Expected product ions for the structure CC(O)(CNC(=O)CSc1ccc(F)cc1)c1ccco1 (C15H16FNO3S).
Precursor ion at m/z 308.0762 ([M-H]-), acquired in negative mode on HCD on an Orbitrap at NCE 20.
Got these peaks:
intense [over 30%]: [127.0019, 240.0500]
moderate [5 to 30%]: [41.9981, 72.9749, 90.9855, 166.0507, 308.0768]
faint [up to 5%]: [112.0400, 141.0177]
